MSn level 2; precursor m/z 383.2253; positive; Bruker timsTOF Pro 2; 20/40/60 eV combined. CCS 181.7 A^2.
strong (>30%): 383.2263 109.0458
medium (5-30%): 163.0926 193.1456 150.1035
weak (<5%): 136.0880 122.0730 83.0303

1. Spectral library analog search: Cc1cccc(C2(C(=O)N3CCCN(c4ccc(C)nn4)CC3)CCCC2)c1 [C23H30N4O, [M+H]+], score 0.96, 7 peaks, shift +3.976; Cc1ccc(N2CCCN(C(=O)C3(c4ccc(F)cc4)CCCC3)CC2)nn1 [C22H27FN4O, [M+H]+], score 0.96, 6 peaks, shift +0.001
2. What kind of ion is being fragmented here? [M+H]+
3. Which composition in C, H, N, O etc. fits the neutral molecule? C22H27FN4O
4. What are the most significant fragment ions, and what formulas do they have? 163.0926 C11H12F+; 109.0458 C7H6F+
5. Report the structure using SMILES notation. Cc1ccc(N2CCCN(C(=O)C3(c4cccc(F)c4)CCCC3)CC2)nn1
